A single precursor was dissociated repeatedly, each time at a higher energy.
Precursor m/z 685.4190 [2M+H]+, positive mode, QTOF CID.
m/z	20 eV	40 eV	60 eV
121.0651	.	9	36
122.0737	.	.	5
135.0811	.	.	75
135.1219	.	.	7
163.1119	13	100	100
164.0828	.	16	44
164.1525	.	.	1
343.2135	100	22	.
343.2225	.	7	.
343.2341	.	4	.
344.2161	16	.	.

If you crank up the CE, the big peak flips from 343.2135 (C19H27N4O2+) to 163.1119 (C11H15O+).
Formula	C19H26N4O2
Smiles	c12cn[nH]c1CCC(NC(=O)NCc1ccc(C)cc1OCCC)C2
Name	1-[(4-methyl-2-propoxyphenyl)methyl]-3-(4,5,6,7-tetrahydro-1H-indazol-5-yl)urea
